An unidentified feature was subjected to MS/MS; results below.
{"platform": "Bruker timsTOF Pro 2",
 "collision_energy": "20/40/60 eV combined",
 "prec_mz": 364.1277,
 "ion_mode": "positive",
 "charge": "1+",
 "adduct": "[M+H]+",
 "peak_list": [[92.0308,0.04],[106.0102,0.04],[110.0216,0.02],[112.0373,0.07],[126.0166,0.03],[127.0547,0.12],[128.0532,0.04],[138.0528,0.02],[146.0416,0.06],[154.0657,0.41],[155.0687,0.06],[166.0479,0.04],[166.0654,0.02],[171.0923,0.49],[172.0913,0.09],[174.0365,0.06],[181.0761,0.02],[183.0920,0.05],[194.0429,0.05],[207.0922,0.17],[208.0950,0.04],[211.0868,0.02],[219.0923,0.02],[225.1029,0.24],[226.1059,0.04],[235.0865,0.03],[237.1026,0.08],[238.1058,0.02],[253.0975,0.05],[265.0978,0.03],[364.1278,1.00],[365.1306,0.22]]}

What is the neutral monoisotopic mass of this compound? 363.1195. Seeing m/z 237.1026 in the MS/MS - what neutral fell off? C3H4F3NO. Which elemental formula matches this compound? C18H16F3N3O2. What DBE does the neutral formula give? 11. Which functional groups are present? amide, lactam, benzene ring, pyridine, trifluoromethyl. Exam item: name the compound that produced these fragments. 5-oxo-N-(3-phenylpyridin-2-yl)-1-(2,2,2-trifluoroethyl)pyrrolidine-3-carboxamide. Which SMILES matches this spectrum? O=C(Nc1ncccc1-c1ccccc1)C1CC(=O)N(CC(F)(F)F)C1.
